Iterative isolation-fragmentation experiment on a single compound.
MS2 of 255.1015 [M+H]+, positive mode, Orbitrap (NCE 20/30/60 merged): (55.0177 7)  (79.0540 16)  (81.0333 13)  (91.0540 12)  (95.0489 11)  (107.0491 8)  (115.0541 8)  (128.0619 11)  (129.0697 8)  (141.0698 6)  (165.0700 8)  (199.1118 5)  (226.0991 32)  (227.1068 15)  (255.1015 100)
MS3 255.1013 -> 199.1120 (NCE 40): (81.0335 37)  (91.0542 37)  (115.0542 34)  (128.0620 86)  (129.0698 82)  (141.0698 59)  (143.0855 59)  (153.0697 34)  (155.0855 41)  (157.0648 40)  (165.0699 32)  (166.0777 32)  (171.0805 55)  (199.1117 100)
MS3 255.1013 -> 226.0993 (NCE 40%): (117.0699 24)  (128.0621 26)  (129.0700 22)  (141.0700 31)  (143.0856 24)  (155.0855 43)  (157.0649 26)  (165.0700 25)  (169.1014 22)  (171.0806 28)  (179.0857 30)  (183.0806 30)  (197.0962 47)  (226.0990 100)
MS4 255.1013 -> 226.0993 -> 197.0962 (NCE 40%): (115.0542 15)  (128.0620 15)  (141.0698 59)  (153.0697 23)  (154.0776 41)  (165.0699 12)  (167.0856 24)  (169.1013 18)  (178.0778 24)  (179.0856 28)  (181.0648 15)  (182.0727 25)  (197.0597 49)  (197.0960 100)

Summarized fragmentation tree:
C16H15O3+ -(C2O2)-> C14H15O+
C16H15O3+ -(CHO)-> C15H14O2+ -(CHO)-> C14H13O+
{"formula": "C16H14O3", "smiles": "O=C1C(=Cc2ccco2)CCCC1=Cc1ccco1"}
